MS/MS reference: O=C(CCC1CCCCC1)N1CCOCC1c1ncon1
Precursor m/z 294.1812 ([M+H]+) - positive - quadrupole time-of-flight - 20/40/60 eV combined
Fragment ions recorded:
67.055 = 6 / 69.070 = 3 / 77.039 = 12 / 79.055 = 24 / 86.060 = 92 / 91.055 = 5 / 93.070 = 23 / 95.086 = 7 / 121.101 = 49 / 139.112 = 5 / 156.077 = 100 / 294.181 = 6
Collision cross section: 171.3
